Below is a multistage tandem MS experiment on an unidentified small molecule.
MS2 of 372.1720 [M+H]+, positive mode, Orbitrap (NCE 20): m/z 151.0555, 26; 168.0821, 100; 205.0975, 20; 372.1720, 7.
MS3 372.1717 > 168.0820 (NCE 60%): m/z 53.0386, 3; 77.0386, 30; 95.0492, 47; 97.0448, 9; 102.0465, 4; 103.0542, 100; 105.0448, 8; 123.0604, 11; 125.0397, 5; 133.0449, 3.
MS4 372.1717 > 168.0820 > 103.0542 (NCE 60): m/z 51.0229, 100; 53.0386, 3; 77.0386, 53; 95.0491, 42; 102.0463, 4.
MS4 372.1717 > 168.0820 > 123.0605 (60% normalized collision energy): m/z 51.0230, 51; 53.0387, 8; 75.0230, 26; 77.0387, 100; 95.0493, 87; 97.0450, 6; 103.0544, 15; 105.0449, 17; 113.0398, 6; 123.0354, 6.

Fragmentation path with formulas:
C20H23FN3O3+ -(C11H12N2O2)-> C9H11FNO+ -(CH4FNO)-> C8H7+
C20H23FN3O3+ -(C11H12N2O2)-> C9H11FNO+ -(CH3NO)-> C8H8F+
{"formula": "C20H22FN3O3", "smiles": "CC(=O)Nc1c(C)cc(NC(=O)NC2COc3ccc(F)cc3C2)cc1C"}
